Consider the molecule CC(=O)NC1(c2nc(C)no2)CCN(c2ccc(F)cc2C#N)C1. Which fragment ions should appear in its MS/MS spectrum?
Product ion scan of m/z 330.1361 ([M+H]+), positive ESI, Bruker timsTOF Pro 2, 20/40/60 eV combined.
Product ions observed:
127.0131 -> 6, 129.0705 -> 12, 130.0784 -> 14, 163.0678 -> 35 <C9H8FN2+>, 187.0678 -> 23 <C11H8FN2+>, 204.0944 -> 100 <C11H11FN3+>, 288.1258 -> 36 <C14H15FN5O+>, 330.1325 -> 58
CCS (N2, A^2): 173.8
